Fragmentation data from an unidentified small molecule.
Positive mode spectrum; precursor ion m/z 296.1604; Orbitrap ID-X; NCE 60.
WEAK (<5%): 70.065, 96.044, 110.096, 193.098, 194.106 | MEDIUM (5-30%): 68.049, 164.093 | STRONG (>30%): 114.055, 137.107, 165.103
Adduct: [M+H]+
Formula: C14H21N3O4
Groups: lactam, carbamate, piperazine, pyrrolidine
Smiles: CC(CC12CCCN1C(=O)C1CCCN1C2=O)OC(N)=O
